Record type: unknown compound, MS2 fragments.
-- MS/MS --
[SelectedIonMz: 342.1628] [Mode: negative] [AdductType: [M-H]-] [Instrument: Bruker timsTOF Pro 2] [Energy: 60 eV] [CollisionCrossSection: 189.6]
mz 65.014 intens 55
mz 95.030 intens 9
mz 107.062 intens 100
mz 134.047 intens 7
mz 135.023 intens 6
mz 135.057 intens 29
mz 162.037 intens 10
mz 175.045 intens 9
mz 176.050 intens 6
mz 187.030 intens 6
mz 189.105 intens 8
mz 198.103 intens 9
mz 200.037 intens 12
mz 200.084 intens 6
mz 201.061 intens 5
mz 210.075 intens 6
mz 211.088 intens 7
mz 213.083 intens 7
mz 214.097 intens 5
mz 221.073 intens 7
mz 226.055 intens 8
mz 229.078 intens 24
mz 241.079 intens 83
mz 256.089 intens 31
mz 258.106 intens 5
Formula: C19H22FN3O2
Smiles: O=C(c1cc(C2CC2)[nH]n1)N(Cc1ccc(F)cc1)C1CCOCC1
